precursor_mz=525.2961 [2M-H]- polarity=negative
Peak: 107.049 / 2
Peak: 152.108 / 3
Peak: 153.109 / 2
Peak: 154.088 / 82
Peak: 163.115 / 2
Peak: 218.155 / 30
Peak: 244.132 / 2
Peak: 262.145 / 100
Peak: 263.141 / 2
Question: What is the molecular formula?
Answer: C15H21NO3
Question: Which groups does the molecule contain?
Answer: carboxylic acid, amide, piperidine
Question: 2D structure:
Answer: C(=O)(O)C1CC12CCN(C(=O)CC1C=CCC1)CC2
Question: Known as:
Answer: 6-[2-(cyclopent-2-en-1-yl)acetyl]-6-azaspiro[2.5]octane-1-carboxylic acid
Question: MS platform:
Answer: Bruker timsTOF Pro 2
Question: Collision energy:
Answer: 60 eV
Question: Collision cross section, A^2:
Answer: 233.2
